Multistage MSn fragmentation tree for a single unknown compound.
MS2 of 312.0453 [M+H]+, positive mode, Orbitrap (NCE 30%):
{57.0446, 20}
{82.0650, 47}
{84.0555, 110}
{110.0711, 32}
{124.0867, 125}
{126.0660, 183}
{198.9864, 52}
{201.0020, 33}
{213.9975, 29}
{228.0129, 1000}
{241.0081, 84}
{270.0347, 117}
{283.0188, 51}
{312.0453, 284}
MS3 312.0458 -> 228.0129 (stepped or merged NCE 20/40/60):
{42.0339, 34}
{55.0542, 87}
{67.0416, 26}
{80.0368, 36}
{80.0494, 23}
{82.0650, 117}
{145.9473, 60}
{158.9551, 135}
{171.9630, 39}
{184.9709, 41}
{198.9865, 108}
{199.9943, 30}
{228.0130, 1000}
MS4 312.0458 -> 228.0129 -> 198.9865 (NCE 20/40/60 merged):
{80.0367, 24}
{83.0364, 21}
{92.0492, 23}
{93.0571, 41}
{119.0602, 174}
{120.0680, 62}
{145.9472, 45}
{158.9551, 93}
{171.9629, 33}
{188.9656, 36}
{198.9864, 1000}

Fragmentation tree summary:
C11H15BrN5O+ -(C3H4N2O)-> C8H11BrN3+ -(CH3N)-> C7H8BrN2+
Give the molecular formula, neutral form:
C11H14BrN5O
Suggested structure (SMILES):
Cc1nc(CN2CC(Cn3cc(Br)cn3)C2)no1
